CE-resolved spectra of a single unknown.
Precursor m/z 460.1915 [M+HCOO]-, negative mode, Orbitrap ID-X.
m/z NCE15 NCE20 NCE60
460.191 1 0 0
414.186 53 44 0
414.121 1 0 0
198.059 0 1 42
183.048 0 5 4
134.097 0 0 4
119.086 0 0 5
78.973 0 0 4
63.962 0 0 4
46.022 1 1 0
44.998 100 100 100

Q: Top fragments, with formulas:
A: 414.186 C22H28N3O3S-; 198.059 C9H12NO2S-
Q: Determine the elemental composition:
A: C22H29N3O3S
Q: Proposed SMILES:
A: Cc1cc(C)c(S(=O)(=O)N2CCC(C(=O)NCc3ccc(C)nc3)CC2)c(C)c1
